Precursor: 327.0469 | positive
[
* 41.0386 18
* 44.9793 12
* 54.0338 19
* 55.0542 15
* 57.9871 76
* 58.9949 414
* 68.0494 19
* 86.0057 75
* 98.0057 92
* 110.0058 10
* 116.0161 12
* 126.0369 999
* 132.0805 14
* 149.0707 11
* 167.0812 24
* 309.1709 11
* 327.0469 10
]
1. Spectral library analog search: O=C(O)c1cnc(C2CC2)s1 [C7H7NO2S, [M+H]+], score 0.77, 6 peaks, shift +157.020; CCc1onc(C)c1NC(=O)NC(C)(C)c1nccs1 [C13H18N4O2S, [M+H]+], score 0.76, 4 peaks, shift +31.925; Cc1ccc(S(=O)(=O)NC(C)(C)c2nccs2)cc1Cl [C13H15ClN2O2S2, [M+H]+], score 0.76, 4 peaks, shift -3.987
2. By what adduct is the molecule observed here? [M+H]+
3. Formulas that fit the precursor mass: C13H14N2O4S2 (+0.4 ppm), C12H16ClFO5S (+1.6 ppm), C10H15O10P (-2.0 ppm), C11H19O5PS2 (-4.7 ppm); 51 CHNOPSFCl formulas within 5 ppm
4. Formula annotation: C13H14N2O4S2
5. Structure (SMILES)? CC(C)(NS(=O)(=O)c1cccc(C(=O)O)c1)c1nccs1
6. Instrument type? Orbitrap ID-X, MSn scans merged into one pseudo-MS2
7. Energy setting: stepped or merged NCE 15/20/40/60
